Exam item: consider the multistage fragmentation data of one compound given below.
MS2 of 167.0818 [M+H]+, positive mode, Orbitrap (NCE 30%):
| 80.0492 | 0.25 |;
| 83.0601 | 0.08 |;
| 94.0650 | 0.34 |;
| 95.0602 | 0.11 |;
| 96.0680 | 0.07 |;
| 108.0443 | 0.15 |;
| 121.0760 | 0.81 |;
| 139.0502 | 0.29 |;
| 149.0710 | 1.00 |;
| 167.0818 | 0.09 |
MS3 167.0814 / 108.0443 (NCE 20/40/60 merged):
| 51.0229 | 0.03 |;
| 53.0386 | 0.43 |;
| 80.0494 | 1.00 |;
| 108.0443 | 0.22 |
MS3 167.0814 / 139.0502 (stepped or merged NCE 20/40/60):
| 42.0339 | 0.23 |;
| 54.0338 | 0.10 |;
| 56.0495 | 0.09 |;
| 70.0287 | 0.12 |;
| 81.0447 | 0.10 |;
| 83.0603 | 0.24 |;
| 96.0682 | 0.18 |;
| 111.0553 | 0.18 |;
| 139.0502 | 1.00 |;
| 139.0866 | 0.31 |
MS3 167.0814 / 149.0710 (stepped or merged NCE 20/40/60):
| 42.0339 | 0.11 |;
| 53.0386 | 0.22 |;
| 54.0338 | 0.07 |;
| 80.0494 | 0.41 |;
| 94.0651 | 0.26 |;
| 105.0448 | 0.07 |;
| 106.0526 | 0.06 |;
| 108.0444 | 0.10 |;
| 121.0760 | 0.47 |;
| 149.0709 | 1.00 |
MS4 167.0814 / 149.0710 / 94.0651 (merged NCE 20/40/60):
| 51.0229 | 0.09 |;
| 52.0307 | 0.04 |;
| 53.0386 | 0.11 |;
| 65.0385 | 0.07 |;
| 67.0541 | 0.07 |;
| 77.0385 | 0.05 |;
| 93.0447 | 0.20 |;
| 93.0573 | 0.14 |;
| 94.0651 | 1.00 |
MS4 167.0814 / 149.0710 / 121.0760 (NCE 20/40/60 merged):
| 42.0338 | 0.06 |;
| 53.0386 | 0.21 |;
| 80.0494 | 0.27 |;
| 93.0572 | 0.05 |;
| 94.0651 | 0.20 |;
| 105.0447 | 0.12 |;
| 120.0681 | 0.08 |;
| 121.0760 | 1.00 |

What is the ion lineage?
C8H11N2O2+, minus C2H5NO gives C6H6NO+
C8H11N2O2+, minus C2H4 gives C6H7N2O2+
C8H11N2O2+, minus H2O gives C8H9N2O+, minus C2HNO gives C6H8N+
C8H11N2O2+, minus H2O gives C8H9N2O+, minus CO gives C7H9N2+
formula: C8H10N2O2
smiles: Cn1cc(C(=O)O)c(C2CC2)n1
